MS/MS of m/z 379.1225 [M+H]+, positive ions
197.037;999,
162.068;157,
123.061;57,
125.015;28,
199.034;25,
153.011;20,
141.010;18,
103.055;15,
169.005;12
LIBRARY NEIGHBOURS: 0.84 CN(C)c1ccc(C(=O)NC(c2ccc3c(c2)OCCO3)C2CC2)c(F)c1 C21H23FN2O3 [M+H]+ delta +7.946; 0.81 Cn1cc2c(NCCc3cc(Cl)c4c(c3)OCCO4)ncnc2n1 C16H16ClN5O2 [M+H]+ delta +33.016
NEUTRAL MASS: 378.1146
CANDIDATE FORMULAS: C19H20ClFN2O3 (+1.5 ppm), C12H22F4N4OS2 (-5.0 ppm), C12H23FO12 (-5.6 ppm), C15H21F6O2P (-8.2 ppm); 143 CHNOPSFCl formulas within 10 ppm
FORMULA: C19H20ClFN2O3
FRAGMENTS: 197.037 C10H10ClO2+, 123.061 C8H8F+
DIAGNOSTIC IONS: 125.015 = chlorobenzyl
GROUPS: urea, benzene ring, aryl fluoride, aryl chloride
SMILES: C(CNC(=O)NCCc1cc(Cl)c2c(c1)OCCO2)c1ccc(F)cc1
NAME: 1-[2-(8-chloro-2,3-dihydro-1,4-benzodioxin-6-yl)ethyl]-3-[2-(4-fluorophenyl)ethyl]urea
INSTRUMENT: Bruker timsTOF Pro 2
COLLISION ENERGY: 40 eV
CCS: 181.0
